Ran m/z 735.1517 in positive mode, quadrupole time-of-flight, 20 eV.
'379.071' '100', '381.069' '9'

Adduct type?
[2M+Na]+
Elemental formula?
C16H15F3N2O2S
